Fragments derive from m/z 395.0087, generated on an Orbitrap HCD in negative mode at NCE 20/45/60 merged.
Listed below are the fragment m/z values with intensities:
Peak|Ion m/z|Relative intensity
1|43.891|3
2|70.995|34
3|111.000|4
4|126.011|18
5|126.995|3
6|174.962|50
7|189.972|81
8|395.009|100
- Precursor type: [M-H]-
- Neutral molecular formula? C17H14ClFN2O2S2
- Assign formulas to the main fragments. 189.972 C6H5ClNO2S-; 174.962 C6H4ClO2S-
- Functional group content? sulfonamide; benzene ring; thiazole; aryl fluoride; aryl chloride
- Assigned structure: n1c(CCNS(=O)(=O)c2cccc(Cl)c2)csc1-c1ccc(F)cc1
